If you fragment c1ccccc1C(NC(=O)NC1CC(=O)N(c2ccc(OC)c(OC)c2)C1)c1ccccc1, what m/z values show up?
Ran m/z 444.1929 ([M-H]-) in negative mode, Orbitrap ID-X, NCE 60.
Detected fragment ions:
(41.9980 100)
(188.0342 71)
(203.0576 31)
(148.0397 22)
(189.0292 18)
